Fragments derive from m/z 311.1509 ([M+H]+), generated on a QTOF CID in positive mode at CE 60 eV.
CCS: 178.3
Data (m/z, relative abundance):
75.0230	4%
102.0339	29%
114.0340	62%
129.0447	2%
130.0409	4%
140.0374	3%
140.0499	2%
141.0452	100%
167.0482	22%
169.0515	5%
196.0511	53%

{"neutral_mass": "310.1430", "precursor_ion": "C17H19N4O2+", "fragments": "196.0511 C11H6N3O+; 141.0452 C9H5N2+; 130.0409 C7H4N3+; 102.0339 C7H4N+; 75.0230 C6H3+", "formula": "C17H18N4O2", "rdbe": "11", "groups": "amide, nitrile, benzene ring, pyrazole", "smiles": "CC1CN(C(=O)c2ccn(-c3cccc(C#N)c3)n2)CCCO1"}
